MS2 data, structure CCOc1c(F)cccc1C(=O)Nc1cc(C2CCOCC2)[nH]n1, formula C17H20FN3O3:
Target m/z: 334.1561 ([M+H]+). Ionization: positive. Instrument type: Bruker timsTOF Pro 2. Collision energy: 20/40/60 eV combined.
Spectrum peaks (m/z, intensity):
#1 83.0299	21 = C5H4F+
#2 91.0551	5
#3 109.0454	4 = C7H6F+
#4 111.0246	11 = C6H4FO+
#5 139.0196	100 = C7H4FO2+
#6 139.0559	33 = C8H8FO+
#7 149.0403	8 = C9H6FO+
#8 167.0510	91 = C9H8FO2+
#9 334.1571	9 = C17H21FN3O3+
